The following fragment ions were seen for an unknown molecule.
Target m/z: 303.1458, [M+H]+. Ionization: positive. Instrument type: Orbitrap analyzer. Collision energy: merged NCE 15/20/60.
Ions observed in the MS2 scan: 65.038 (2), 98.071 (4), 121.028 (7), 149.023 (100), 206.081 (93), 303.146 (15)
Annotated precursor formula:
C15H19N4O3+
m/z 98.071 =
C4H8N3+
Molecular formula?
C15H18N4O3
Title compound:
N-[2-(3,5-dimethyl-1H-1,2,4-triazol-1-yl)propyl]-1,3-benzodioxole-5-carboxamide
Translate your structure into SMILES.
Cc1nc(C)n(C(C)CNC(=O)c2ccc3c(c2)OCO3)n1
